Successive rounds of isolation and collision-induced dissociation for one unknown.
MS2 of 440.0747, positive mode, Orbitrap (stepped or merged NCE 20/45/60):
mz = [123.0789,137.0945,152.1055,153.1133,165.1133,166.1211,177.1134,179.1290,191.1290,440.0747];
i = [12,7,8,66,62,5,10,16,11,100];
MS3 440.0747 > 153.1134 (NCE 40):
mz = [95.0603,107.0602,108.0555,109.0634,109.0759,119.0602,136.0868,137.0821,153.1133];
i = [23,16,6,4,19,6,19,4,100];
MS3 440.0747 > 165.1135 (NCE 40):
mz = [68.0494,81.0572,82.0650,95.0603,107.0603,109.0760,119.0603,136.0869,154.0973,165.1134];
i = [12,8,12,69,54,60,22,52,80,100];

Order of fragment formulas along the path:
C17H23BrN5O2S+ -(C10H10BrNO2S)-> C7H13N4+
C17H23BrN5O2S+ -(C9H10BrNO2S)-> C8H13N4+
Adduct	[M+H]+
Formula	C17H22BrN5O2S
Smiles	Cc1cc(N(C)C)nc(N2CCN(S(=O)(=O)c3ccc(Br)cc3)CC2)n1
